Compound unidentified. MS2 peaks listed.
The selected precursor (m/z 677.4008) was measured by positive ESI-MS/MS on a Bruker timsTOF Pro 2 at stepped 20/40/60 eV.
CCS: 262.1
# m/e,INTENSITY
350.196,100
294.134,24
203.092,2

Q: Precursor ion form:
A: [2M+Na]+
Q: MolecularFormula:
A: C18H25N5O
Q: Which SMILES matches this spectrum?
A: CN(C(=O)NCc1ncnn1C(C)(C)C)C1CCc2ccccc21
Q: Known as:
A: 1-[(1-tert-butyl-1H-1,2,4-triazol-5-yl)methyl]-3-(2,3-dihydro-1H-inden-1-yl)-3-methylurea
